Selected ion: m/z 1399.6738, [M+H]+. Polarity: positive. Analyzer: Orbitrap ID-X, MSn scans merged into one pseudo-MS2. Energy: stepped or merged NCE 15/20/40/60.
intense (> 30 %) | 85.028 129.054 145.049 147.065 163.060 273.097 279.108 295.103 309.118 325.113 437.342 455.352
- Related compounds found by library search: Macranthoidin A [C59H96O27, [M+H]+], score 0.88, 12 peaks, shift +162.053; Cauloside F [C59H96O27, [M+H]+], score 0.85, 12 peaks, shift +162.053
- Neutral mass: 1398.6667
- what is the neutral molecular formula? C65H106O32
- Annotate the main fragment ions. 325.113 C12H21O10+; 309.118 C12H21O9+; 145.049 C6H9O4+; 129.054 C6H9O3+; 85.028 C4H5O2+
- Which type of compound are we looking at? Lipids and lipid-like molecules > Prenol lipids
- Functional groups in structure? ester; alcohol; glycoside
- SMILES: CC1OC(OC2C(OC3CCC4(C)C(CCC5(C)C4CC=C4C6CC(C)(C)CCC6(C(=O)OC6OC(COC7OC(CO)C(O)C(O)C7O)C(O)C(O)C6O)CCC45C)C3(C)CO)OCC(O)C2O)C(O)C(OC2OC(CO)C(OC3OC(CO)C(O)C(O)C3O)C(O)C2O)C1O
- Which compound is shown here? Macranthoidin B
